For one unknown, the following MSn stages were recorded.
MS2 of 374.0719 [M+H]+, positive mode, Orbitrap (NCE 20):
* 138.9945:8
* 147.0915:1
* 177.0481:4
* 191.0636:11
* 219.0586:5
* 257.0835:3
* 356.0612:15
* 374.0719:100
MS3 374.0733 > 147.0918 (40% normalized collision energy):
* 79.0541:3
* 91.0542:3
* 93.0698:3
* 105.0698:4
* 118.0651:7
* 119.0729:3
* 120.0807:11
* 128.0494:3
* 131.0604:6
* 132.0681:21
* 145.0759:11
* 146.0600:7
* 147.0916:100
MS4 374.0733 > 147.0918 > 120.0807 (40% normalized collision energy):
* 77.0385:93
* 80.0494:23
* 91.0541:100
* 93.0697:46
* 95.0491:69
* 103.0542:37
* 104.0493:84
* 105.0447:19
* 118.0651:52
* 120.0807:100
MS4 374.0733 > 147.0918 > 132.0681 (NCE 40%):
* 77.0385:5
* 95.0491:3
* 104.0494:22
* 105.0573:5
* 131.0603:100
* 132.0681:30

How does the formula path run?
C18H17ClN3O2S+ -(C9H6ClNO2S)-> C9H11N2+ -(CHN)-> C8H10N+
C18H17ClN3O2S+ -(C9H6ClNO2S)-> C9H11N2+ -(CH3)-> C8H8N2+
Question: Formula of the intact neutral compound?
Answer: C18H16ClN3O2S
Question: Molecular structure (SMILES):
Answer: Cc1ccc(C)c(N2C(=O)CSC2=NNC(=O)c2ccccc2Cl)c1
